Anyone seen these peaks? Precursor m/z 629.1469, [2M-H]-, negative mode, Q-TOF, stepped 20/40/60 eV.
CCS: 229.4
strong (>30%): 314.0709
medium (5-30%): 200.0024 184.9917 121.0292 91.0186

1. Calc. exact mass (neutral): 315.0777
2. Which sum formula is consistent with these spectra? C13H17NO6S
3. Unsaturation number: 6
4. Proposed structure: C(CC(C)C)(NS(=O)(=O)c1cccc2c1OCO2)C(=O)O
